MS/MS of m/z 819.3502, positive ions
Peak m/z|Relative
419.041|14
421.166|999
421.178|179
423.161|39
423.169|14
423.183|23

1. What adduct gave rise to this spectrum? [2M+Na]+
2. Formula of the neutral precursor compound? C18H27FN4O3S
3. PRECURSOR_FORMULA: C36H54F2N8NaO6S2+
4. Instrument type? Bruker timsTOF Pro 2
5. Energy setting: 60 eV
6. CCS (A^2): 269.7
